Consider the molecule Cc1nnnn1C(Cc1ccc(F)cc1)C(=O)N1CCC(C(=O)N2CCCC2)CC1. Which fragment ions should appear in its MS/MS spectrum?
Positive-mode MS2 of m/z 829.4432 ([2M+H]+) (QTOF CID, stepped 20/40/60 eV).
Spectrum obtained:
415.226 / 1000, 222.160 / 349, 181.134 / 281, 183.149 / 272, 177.083 / 43, 82.066 / 32, 112.075 / 31
